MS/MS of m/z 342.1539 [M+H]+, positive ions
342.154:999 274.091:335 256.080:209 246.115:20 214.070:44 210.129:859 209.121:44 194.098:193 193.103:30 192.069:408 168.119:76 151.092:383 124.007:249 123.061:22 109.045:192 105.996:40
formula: C17H24FNO3S
fragments: 274.091 C12H17FNO3S+; 210.129 C12H17FNO+; 192.069 C7H14NO3S+; 151.092 C10H12F+; 124.007 C2H6NO3S+
smiles: CC(C)(CNC(=O)CS(=O)(=O)C1CCCC1)c1cccc(F)c1
instrument: Bruker timsTOF Pro 2
collision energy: 20 eV
ccs: 179.8
